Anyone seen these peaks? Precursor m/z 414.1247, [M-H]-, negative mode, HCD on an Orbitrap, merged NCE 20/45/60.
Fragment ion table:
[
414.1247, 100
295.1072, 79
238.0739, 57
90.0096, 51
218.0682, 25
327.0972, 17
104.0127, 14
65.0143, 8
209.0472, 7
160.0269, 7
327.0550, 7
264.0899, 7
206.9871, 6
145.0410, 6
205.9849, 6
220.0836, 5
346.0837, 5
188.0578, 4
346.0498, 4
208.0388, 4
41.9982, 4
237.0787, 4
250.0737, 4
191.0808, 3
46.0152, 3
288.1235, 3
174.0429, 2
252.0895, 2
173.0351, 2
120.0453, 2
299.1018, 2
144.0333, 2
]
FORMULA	C19H21N5O4S
SMILES	N#Cc1c(N2CCOCC2)n[nH]c1NC(=O)c1ccc(S(=O)(=O)CC2CC2)cc1
